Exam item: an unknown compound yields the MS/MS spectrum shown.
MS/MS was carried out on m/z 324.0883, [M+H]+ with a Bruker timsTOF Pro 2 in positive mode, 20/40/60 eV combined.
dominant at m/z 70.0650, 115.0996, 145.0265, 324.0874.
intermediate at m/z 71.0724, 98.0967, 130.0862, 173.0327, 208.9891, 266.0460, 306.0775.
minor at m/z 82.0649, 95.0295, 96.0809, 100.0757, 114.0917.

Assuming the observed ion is [M+H]+, M is 324.0883 - 1.0073 = 323.0810 Da.
67 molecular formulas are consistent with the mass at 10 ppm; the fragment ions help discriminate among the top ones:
C13H16F3NO3S +2.2 ppm, 100%
C11H13N7O3S +3.0 ppm, 99%
C10H15ClFN5O4 +4.2 ppm, 100%
On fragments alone C13H16F3NO3S and C10H15ClFN5O4 are a draw. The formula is C13H16F3NO3S (+2.2 ppm, RDBE 5).
Top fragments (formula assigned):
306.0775 C13H15F3NO2S+, loss of water (H2O)
266.0460 C10H11F3NO2S+, loss of C3H6O
208.9891 C7H4F3O2S+, loss of C6H13NO
145.0265 C7H4F3+, loss of C6H13NO3S
115.0996 C6H13NO+, loss of C7H4F3O2S
71.0724 C4H9N+, loss of C9H8F3O3S
70.0650 C4H8N+, loss of C9H9F3O3S
Substructure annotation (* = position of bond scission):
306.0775 *C(C)CN(CC(*)C)S(=O)(=O)c1ccc(C(F)(F)F)cc1
208.9891 *S(=O)(=O)c1ccc(C(F)(F)F)cc1
145.0265 *c1ccc(C(F)(F)F)cc1
115.0996 *N1CC(C)OC(C)C1
Assigned: 2,6-dimethyl-4-[4-(trifluoromethyl)benzenesulfonyl]morpholine / C13H16F3NO3S / CC1CN(S(=O)(=O)c2ccc(C(F)(F)F)cc2)CC(C)O1
